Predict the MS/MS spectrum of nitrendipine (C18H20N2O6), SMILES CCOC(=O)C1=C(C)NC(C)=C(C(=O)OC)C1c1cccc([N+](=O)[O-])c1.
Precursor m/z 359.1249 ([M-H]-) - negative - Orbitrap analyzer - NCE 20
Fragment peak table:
45.993 (43) [NO2-]
92.026 (39) [C6H4O-]
108.021 (3) [C6H4O2-]
122.024 (100) [C6H4NO2-]
140.035 (8)
166.014 (5)
224.071 (12) [C14H10NO2-]
236.092 (49) [C12H14NO4-]
268.061 (9) [C15H10NO4-]
295.072 (5) [C16H11N2O4-]
298.059 (3) [C15H10N2O5-]
309.087 (4) [C17H13N2O4-]
312.074 (3) [C16H12N2O5-]
313.082 (11) [C16H13N2O5-]
327.098 (12) [C17H15N2O5-]
359.124 (75) [C18H19N2O6-]
